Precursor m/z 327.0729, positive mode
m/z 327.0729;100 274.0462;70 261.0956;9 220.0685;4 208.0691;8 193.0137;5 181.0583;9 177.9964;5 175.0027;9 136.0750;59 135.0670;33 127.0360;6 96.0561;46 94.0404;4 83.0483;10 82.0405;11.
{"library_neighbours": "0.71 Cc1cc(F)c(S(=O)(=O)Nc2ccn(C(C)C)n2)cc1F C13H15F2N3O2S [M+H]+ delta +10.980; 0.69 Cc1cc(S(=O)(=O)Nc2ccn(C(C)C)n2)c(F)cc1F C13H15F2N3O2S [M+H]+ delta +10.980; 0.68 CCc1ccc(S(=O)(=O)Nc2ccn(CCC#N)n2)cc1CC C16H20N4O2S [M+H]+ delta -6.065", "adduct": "[M+H]+", "candidate_formulas": "C14H16FN2O2PS (+0.6 ppm), C13H12F2N4O2S (+2.2 ppm), C7H15Cl2F3N6O (+6.1 ppm); 92 CHNOPSFCl formulas within 10 ppm", "formula": "C13H12F2N4O2S", "smiles": "Cc1cc(F)c(S(=O)(=O)Nc2ccn(CCC#N)n2)cc1F", "name": "N-[1-(2-cyanoethyl)-1H-pyrazol-3-yl]-2,5-difluoro-4-methylbenzene-1-sulfonamide", "instrument": "Bruker timsTOF Pro 2", "collision_energy": "stepped 20/40/60 eV", "ccs": "168.8"}
